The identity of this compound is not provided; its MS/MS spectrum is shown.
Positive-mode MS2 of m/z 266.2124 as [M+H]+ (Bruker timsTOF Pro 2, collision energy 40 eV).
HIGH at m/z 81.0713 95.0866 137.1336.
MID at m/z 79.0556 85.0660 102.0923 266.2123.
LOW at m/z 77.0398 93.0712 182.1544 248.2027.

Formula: C16H27NO2
Smiles: O=C(NC1CCCOC1)C1CCC2CCCCC2C1
Name: N-(oxan-3-yl)-decahydronaphthalene-2-carboxamide
